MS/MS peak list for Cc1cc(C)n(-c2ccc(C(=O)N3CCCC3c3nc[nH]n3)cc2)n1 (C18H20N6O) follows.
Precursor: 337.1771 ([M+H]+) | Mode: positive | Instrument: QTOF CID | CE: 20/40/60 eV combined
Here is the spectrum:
103.055: 7 / 128.062: 3 / 130.066: 11 [C9H8N+] / 132.069: 4 / 144.082: 3 [C10H10N+] / 155.061: 2 [C10H7N2+] / 156.068: 5 [C10H8N2+] / 169.077: 2 [C11H9N2+] / 170.085: 3 [C11H10N2+] / 171.093: 11 [C11H11N2+] / 199.087: 100 [C12H11N2O+] / 337.177: 16 [C18H21N6O+]
CCS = 177.8
